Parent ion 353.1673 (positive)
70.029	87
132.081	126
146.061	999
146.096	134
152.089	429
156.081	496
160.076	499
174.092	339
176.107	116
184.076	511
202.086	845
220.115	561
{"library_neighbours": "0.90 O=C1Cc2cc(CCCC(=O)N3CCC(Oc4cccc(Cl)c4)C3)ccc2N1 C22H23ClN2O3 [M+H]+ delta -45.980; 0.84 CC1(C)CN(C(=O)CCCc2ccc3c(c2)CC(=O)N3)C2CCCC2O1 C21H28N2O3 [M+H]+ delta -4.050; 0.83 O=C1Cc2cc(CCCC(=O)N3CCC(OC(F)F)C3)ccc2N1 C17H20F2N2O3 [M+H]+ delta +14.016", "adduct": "[M+H]+", "candidate_formulas": "C18H22F2N2O3 (+0.5 ppm), C13H20N8O4 (-2.1 ppm), C17H27ClF2O3 (-4.7 ppm), C18H25ClF4 (+5.5 ppm), C14H18F2N8O (+8.1 ppm); 57 CHNOPSFCl formulas within 10 ppm", "formula": "C18H22F2N2O3", "rdbe": "8", "groups": "amide, lactam, benzene ring, morpholine", "smiles": "O=C1Cc2cc(CCCC(=O)N3CCOCC3CC(F)F)ccc2N1", "instrument": "Bruker timsTOF Pro 2", "collision_energy": "40 eV", "ccs": "180.1"}
